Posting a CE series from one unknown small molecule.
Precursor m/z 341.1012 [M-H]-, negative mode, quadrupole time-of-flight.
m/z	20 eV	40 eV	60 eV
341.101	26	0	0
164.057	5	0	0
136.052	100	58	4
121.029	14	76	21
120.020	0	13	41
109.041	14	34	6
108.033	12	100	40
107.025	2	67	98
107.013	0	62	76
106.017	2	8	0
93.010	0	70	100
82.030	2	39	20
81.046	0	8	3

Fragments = 121.029 C7H5O2-; 108.033 C3H2N5-
Formula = C15H14N6O4
Smiles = COC(=O)c1ccc(NC(=O)Cn2nnc3c(cnn3C)c2=O)cc1
